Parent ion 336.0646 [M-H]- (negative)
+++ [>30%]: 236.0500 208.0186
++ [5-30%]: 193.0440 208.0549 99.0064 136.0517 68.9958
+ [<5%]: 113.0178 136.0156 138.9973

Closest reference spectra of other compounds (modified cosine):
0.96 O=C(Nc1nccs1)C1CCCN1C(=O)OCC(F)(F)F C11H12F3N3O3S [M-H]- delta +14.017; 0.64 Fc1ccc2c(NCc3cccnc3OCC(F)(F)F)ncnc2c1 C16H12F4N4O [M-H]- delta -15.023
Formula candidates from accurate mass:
C9H22Cl2N3O4P (-1.8 ppm), C12H14F3N3O3S (+3.2 ppm), C23H9F2N (+4.7 ppm), C13H21FNO2PS2 (-4.9 ppm), C10H22F2NO3PS2 (-8.3 ppm); 95 CHNOPSFCl formulas within 10 ppm
Neutral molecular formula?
C12H14F3N3O3S
Product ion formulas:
236.0500 C10H10N3O2S-; 208.0549 C9H10N3OS-; 208.0186 C8H6N3O2S-; 193.0440 C9H9N2OS-; 113.0178 C4H5N2S-; 99.0064 C2H2F3O-; 68.9958 CF3-
What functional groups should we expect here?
amide; carbamate; pyrrolidine; thiazole; trifluoromethyl
Top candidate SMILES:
Cc1csc(NC(=O)C2CCCN2C(=O)OCC(F)(F)F)n1
Compound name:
2,2,2-trifluoroethyl 2-[(4-methyl-1,3-thiazol-2-yl)carbamoyl]pyrrolidine-1-carboxylate
Which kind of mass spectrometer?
Bruker timsTOF Pro 2
Collision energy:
20/40/60 eV combined
CCS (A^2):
172.1
